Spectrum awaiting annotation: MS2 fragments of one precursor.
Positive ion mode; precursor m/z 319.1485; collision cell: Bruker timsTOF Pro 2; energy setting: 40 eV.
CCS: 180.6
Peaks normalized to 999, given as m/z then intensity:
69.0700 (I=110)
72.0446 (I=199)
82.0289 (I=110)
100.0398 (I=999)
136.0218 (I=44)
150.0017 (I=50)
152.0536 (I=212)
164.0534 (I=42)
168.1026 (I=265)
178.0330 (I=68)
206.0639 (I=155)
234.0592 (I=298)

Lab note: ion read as [M+H]+, so M = 319.1485 - 1.0073 = 318.1412 Da.
10 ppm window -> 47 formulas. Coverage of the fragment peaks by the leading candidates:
C8H24FN6O2PS +2.9 ppm, 84%
C17H22N2O2S +3.2 ppm, 100%
C14H20F2N2O4 +6.6 ppm, 90%
In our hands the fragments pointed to C17H22N2O2S: +3.2 ppm, RDBE 8.
Which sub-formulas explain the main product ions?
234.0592 C12H12NO2S+, loss of C5H11N
168.1026 C9H14NO2+, loss of C8H9NS
152.0536 C8H10NS+, loss of C9H13NO2
100.0398 C4H6NO2+, loss of C13H17NS
72.0446 C3H6NO+, loss of C14H17NOS
Substructure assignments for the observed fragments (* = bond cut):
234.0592 *C(=O)CCC(=O)N1CCSc2ccccc21
168.1026 *C(=O)CCC(=O)NCC1CCC1
152.0536 *N1CCSc2ccccc21
100.0398 *NC(=O)CCC(*)=O
Hit: N-(cyclobutylmethyl)-4-(3,4-dihydro-2H-1,4-benzothiazin-4-yl)-4-oxobutanamide, C17H22N2O2S, N(CC1CCC1)C(=O)CCC(=O)N1CCSc2ccccc21
